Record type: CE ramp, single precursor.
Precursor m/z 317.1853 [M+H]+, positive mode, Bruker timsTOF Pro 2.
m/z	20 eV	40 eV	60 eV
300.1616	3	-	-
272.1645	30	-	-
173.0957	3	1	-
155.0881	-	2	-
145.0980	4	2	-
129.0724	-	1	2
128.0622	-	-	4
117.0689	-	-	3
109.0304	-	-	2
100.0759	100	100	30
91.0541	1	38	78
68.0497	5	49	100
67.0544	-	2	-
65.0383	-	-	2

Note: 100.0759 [C5H10NO+] is the top peak at low CE, replaced by 68.0497 [C4H6N+] once the energy is high.
Which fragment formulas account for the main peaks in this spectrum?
272.1645 C17H22NO2+, 100.0759 C5H10NO+, 91.0541 C7H7+, 68.0497 C4H6N+
Best-fit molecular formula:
C18H24N2O3
Elucidated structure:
COC1CC(C(N)=O)N(C(=O)CC2CC(c3ccccc3)C2)C1
